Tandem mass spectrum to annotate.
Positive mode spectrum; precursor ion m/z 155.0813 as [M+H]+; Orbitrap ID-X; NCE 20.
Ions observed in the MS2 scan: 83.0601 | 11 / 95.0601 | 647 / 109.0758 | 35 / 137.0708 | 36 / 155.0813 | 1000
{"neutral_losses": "H2O (water) to 137.0708; CH2O2 (formic acid (or H2O + CO)) to 109.0758; C2H4O2 (acetic acid) to 95.0601", "formula": "C7H10N2O2", "smiles": "OC(=O)CCc1ccnn1C", "name": "3-(1-methyl-1H-pyrazol-5-yl)propanoic acid"}
